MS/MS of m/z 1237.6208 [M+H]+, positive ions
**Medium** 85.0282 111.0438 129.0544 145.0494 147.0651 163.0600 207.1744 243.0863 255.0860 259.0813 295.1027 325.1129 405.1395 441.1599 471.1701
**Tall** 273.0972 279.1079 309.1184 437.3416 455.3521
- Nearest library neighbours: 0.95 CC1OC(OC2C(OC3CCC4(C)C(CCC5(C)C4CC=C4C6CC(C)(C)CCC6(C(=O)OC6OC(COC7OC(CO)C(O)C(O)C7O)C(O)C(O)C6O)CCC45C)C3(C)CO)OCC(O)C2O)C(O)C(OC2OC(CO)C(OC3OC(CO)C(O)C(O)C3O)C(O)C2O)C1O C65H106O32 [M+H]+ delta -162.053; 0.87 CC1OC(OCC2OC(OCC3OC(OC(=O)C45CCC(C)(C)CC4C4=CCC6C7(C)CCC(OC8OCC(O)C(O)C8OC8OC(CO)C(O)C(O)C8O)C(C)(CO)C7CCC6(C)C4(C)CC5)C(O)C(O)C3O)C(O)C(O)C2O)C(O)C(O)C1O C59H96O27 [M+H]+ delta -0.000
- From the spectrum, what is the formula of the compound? C59H96O27
- Annotate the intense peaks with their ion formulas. 309.1184 C12H21O9+, 279.1079 C11H19O8+, 273.0972 C12H17O7+
- Sum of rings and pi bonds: 12
- Annotation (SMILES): C1(CO)OC(OCC2OC(OC(=O)C34CCC(C)(C)CC3C3=CCC5C6(C)CCC(OC7OCC(O)C(O)C7OC7OC(C)C(O)C(OC8OC(CO)C(O)C(O)C8O)C7O)C(C)(CO)C6CCC5(C)C3(C)CC4)C(O)C(O)C2O)C(O)C(O)C1O
- Substance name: Macranthoidin A
- Family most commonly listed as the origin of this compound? Caprifoliaceae
- Which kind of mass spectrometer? Orbitrap ID-X
- CE: 15% (normalized)
